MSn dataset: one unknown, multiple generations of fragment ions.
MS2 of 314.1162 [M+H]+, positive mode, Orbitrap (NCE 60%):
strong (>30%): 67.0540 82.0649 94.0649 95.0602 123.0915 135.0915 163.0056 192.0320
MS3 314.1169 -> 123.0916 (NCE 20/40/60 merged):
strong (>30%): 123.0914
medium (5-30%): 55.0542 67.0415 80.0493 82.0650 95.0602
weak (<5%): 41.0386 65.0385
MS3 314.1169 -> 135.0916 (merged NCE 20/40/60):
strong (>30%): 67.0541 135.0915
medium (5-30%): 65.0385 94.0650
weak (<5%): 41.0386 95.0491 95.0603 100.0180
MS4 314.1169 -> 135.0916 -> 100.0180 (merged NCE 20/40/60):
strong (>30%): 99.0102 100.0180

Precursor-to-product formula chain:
C16H17ClN5+ -(C9H6ClN3)-> C7H11N2+
C16H17ClN5+ -(C8H6ClN3)-> C8H11N2+ -(CH9N)-> C7H2N+
{"formula": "C16H16ClN5", "smiles": "Cc1nccn1CC1CN(c2ncnc3ccc(Cl)cc23)C1"}
